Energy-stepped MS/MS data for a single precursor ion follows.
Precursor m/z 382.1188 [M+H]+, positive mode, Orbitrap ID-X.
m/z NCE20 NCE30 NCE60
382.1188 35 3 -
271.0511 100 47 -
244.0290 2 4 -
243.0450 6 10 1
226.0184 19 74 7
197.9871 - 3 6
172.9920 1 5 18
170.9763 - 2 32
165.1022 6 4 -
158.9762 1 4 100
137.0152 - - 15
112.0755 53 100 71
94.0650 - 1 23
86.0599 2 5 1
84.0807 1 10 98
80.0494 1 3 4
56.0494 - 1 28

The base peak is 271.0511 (C11H13Cl2N4+) when the collision energy is low and 158.9762 (C7H5Cl2+) when it is high.
Formula: C17H21Cl2N5O
Smiles: O=C(NCc1cn(CCc2cc(Cl)ccc2Cl)nn1)C1CCNCC1
Name: N-({1-[2-(2,5-dichlorophenyl)ethyl]-1H-1,2,3-triazol-4-yl}methyl)piperidine-4-carboxamide
